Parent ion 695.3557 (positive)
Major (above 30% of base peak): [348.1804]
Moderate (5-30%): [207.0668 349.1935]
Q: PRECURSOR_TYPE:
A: [2M+H]+
Q: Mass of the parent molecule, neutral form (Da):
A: 347.1733
Q: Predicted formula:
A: C19H25NO5
Q: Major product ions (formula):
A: 348.1804 C19H26NO5+, 207.0668 C11H11O4+
Q: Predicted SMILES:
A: N1(C(=O)c2cc(C)c(OCC(=O)O)c(C)c2)CCOC2CCCCC21
Q: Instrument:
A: Bruker timsTOF Pro 2
Q: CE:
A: 40 eV
Q: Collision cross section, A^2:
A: 248.7
